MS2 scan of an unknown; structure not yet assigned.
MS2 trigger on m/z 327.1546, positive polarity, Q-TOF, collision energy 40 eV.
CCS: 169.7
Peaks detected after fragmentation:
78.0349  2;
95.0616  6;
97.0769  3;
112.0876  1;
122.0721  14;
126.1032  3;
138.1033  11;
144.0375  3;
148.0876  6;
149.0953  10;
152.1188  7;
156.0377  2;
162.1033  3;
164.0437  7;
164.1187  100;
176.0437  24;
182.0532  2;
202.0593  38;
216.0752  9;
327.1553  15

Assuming [M+H]+, what neutral mass results? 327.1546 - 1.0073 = 326.1473 Da.
Of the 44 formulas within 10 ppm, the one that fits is C14H17F3N6 (+2.0 ppm, RDBE 8).
Working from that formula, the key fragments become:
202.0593 C8H7F3N3+, loss of C6H11N3
176.0437 C6H5F3N3+, loss of C8H13N3
164.1187 C9H14N3+, loss of C5H4F3N3
138.1033 C7H12N3+, loss of C7H6F3N3
122.0721 C6H8N3+, loss of C8H10F3N3
Fragment-to-structure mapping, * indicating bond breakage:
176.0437 *C(*)Nc1nccc(C(F)(F)F)n1
164.1187 *C1CCc2nnc(C(C)C)n2C1
Structure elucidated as c1(NC2CCc3nnc(C(C)C)n3C2)nccc(C(F)(F)F)n1; its formula is C14H17F3N6.
